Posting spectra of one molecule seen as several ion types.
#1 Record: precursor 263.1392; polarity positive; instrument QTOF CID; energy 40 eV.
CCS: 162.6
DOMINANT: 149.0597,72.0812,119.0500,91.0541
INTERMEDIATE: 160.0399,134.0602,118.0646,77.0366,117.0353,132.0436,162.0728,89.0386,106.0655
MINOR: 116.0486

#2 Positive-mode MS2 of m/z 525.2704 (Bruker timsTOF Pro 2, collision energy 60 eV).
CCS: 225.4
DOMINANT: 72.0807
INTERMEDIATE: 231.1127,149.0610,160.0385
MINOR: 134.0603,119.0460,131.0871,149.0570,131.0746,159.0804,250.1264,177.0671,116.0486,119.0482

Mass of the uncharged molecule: 262.1319 from 263.1392 as [M+H]+, 262.1316 from 525.2704 as [2M+H]+.
Formula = C14H18N2O3
Fragments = from the [M+H]+ precursor, 160.0399 C9H6NO2+, 149.0597 C9H9O2+, 119.0500 C8H7O+, 91.0541 C7H7+, 72.0812 C4H10N+
Smiles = COC(=O)c1cccc(CNC(=O)NC2CC2C)c1
